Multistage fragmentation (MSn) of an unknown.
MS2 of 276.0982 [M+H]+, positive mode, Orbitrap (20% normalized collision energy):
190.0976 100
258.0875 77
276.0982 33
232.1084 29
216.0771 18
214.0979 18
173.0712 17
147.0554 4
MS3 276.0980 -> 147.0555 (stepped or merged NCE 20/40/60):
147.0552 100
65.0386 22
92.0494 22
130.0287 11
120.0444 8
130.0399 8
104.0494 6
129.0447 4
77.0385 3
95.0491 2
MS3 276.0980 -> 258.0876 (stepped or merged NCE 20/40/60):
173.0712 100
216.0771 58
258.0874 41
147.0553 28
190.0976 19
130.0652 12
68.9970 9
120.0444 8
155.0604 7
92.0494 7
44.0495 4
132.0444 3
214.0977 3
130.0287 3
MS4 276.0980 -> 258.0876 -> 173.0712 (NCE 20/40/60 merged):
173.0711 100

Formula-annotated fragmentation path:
C13H14N3O4+ -(C5H7NO3)-> C8H7N2O+
C13H14N3O4+ -(H2O)-> C13H12N3O3+ -(C3H3NO2)-> C10H9N2O+
Question: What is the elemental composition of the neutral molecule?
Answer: C13H13N3O4
Question: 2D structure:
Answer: CC(NC(=O)CC(=O)O)c1nc(=O)c2ccccc2[nH]1
